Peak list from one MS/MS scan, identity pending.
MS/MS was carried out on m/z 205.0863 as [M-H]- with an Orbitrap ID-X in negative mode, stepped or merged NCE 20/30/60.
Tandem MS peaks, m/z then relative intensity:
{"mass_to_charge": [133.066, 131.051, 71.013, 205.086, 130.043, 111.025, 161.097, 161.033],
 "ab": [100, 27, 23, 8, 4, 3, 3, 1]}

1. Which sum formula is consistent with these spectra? C12H14O3
2. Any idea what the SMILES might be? CC(Oc1ccc2c(c1)CCC2)C(=O)O
3. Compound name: 2-(2,3-dihydro-1H-inden-5-yloxy)propanoic acid
